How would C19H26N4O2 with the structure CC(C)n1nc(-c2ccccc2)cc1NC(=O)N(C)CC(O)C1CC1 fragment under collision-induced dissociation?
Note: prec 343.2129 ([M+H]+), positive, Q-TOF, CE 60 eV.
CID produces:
5–30 %: [77.0391 [C6H5+] 91.0549 116.0505 118.0662 143.0614 [C9H7N2+] 145.0403 168.0565 [C10H6N3+]]
> 30 %: [186.0671 [C10H8N3O+]]
